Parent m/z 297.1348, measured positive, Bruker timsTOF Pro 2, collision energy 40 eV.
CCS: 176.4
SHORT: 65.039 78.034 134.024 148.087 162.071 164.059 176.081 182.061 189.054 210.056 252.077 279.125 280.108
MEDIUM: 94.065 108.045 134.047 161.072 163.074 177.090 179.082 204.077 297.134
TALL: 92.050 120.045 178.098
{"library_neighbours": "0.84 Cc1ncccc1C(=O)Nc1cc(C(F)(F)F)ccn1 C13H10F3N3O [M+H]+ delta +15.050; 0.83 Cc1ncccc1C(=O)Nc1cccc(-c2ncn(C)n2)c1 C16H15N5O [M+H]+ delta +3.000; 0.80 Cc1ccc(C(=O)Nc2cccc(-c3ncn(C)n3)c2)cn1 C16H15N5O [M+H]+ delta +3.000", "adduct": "[M+H]+", "candidate_formulas": "C16H16N4O2 (+0.7 ppm), C13H25FO2S2 (-1.6 ppm), C16H24OS2 (+2.2 ppm), C11H16F4N4O (+5.1 ppm), C9H21N4O5P (+8.7 ppm); 30 CHNOPSFCl formulas within 10 ppm", "formula": "C16H16N4O2", "fragments": "178.098 C9H12N3O+; 120.045 C7H6NO+; 92.050 C6H6N+", "rdbe": "11", "smiles": "Cc1ncccc1C(=O)Nc1ccc2oc(N(C)C)nc2c1"}
